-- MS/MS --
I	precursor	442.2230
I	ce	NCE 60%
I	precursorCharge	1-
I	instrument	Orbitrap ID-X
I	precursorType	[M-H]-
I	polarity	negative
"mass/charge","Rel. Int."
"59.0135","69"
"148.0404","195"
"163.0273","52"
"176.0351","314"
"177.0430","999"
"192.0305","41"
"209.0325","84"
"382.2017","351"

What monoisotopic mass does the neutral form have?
443.2308
Which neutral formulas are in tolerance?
C25H33NO6 (-1.2 ppm), C18H33N7O4S (-2.7 ppm), C21H35ClFN5S (+3.8 ppm), C18H38NO9P (+4.2 ppm), C18H31ClFN9O (-4.8 ppm); 48 CHNOPSFCl formulas within 5 ppm
Best-fit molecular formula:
C25H33NO6
Proposed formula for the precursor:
C25H32NO6-
Annotate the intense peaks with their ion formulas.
382.2017 C23H28NO4-; 177.0430 C9H7NO3-; 176.0351 C9H6NO3-
Identify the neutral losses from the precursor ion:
C2H4O2 (acetic acid) to 382.2017
Based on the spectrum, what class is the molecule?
Isoindoles and derivatives / Isoindoles
Key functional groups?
ester, lactam, phenol, alcohol, benzene ring
Compound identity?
Chartarlactam K
Which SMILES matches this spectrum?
CC1(C)C(OC(C)=O)C(O)CC2(C)C1CCC(C)C21Cc2c(O)cc3c(c2O1)CNC3=O
Taxonomic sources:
Stachybotrys chartarum
